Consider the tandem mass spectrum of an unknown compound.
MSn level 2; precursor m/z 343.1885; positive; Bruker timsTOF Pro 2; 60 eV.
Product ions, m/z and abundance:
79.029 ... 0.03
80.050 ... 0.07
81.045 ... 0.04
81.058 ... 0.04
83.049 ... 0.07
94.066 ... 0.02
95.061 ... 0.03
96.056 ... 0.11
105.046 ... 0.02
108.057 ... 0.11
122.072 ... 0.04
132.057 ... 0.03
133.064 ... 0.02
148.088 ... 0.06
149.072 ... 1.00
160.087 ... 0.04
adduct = [M+H]+
precursor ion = C17H23N6O2+
fragments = 149.072 C8H9N2O+; 108.057 C5H6N3+; 96.056 C4H6N3+; 83.049 C5H7O+; 80.050 C5H6N+
formula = C17H22N6O2
smiles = C1CC1c1cc(C(=O)NC2CCOCC2Nc2ccncn2)nn1C
